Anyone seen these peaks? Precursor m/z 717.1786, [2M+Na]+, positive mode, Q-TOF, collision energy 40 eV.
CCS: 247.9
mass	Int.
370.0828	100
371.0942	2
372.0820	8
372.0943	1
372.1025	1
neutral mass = 347.0940
formula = C16H17N3O4S
